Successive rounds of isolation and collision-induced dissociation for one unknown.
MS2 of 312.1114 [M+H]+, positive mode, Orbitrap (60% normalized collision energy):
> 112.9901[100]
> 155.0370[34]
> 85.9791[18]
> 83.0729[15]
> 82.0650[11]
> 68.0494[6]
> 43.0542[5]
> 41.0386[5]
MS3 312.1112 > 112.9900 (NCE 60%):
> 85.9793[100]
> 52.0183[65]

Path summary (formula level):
C14H19ClN3O3+ -(C10H17NO3)-> C4H2ClN2+
Top-ranked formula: C14H18ClN3O3
Elucidated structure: CC(C)c1ncc(Cl)c(C(=O)N2CCC(C)(C(=O)O)C2)n1
